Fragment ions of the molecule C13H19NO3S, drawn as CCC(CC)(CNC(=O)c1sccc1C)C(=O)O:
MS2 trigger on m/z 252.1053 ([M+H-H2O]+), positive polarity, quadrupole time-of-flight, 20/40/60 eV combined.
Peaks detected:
peak_mz, relative abundance %, label
97.011, 7.7, C5H5S+
125.006, 100.0, C6H5OS+
224.111, 8.2, C12H18NOS+
CCS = 154.0
